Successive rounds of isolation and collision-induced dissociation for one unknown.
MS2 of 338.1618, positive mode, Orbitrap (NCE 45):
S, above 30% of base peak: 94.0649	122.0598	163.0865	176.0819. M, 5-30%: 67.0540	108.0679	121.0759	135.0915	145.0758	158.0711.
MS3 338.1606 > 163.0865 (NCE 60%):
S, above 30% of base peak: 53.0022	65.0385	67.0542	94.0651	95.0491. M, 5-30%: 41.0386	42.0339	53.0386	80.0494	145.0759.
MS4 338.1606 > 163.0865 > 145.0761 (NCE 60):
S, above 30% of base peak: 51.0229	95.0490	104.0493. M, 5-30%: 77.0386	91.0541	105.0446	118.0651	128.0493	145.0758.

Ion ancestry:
C18H20N5O2+ -(C9H9N3O)-> C9H11N2O+ -(H2O)-> C9H9N2+
Adduct: [M+H]+
Formula: C18H19N5O2
Smiles: Cc1ncc(C(=O)Oc2ccc(-c3ncn(C)n3)cc2)c(C(C)C)n1
